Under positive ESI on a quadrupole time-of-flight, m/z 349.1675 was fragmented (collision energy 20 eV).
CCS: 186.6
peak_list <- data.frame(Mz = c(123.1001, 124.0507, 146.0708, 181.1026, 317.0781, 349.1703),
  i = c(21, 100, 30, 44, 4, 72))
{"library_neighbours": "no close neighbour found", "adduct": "[M+H]+", "formula": "C17H24N4O2S", "smiles": "n1(C)cc(CCNS(=O)(=O)N(C)C(C)CC#N)c2ccc(C)cc21"}
